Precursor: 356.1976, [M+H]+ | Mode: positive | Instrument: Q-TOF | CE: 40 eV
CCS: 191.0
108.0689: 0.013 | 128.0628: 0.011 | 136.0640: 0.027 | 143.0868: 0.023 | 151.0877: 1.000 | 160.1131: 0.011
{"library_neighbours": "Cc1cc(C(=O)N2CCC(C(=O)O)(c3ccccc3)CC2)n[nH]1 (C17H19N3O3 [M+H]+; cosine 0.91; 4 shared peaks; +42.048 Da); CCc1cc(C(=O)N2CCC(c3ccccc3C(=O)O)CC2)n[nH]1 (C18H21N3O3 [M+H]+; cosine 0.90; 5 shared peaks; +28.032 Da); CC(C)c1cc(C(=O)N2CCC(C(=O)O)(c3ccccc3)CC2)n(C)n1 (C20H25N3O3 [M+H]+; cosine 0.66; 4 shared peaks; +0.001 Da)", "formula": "C20H25N3O3", "fragments": "151.0877 C8H11N2O+", "groups": "carboxylic acid; amide; benzene ring; piperidine; pyrazole", "smiles": "CC(C)c1cc(C(=O)N2CCC(C(=O)O)(c3ccccc3)CC2)nn1C"}
